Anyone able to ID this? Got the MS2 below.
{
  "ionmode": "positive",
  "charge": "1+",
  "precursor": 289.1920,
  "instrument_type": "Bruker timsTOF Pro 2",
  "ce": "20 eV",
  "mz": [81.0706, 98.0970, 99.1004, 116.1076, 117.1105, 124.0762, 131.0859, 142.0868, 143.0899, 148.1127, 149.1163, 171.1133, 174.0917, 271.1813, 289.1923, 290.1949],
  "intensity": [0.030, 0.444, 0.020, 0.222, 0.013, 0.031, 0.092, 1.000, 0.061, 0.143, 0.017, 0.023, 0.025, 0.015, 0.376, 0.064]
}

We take [M+H]+, so the intact neutral weighs 289.1920 - 1.0073 = 288.1847 Da.
10 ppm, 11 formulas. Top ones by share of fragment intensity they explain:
C14H25FN2O3 -0.7 ppm, 80%
C17H24N2O2 +3.3 ppm, 92%
C14H28N2O2S -8.4 ppm, 82%
C17H24N2O2 (+3.3 ppm, RDBE 7) gives the best fit to the product ions.
Observed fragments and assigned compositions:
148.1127 C10H14N+, loss of C7H11NO2
142.0868 C7H12NO2+, loss of C10H13N
131.0859 C10H11+, loss of C7H14N2O2
124.0762 C7H10NO+, loss of C10H15NO
116.1076 C6H14NO+, loss of C11H11NO
98.0970 C6H12N+, loss of C11H13NO2
81.0706 C6H9+, loss of C11H16N2O2
Portions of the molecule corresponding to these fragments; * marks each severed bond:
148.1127 *NCC1CC1c1ccccc1
142.0868 *C(=O)N1CC(C)CC(O)C1
131.0859 *CC1CC1c1ccccc1
124.0762 *C(=O)N1CC(*)CC(C)C1
Here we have (3RS,5SR)-3-hydroxy-5-methyl-N-{[(1R,2R)-2-phenylcyclopropyl]methyl}piperidine-1-carboxamide, C17H24N2O2, whose SMILES is CC1CC(O)CN(C(=O)NCC2CC2c2ccccc2)C1.
